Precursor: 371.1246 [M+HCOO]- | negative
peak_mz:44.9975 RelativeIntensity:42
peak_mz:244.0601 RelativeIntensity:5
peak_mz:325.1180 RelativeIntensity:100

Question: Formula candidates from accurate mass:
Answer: C18H18N2O4 (-0.8 ppm), C12H19N6O3P (+2.4 ppm), C13H18F4N2O3 (+3.2 ppm), C13H27ClN2OS2 (+3.3 ppm), C19H14N6 (-4.9 ppm); 27 CHNOPSFCl formulas within 5 ppm
Question: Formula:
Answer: C18H18N2O4
Question: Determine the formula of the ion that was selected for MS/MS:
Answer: C19H19N2O6-
Question: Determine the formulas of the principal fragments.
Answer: 325.1180 C18H17N2O4-
Question: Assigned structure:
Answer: CC(C)CNC(=O)c1ccc2c(c1)C(=O)N(Cc1ccco1)C2=O
Question: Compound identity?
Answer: 2-(2-furylmethyl)-N-isobutyl-1,3-dioxo-5-isoindolinecarboxamide
Question: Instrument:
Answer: Orbitrap ID-X
Question: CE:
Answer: NCE 15%
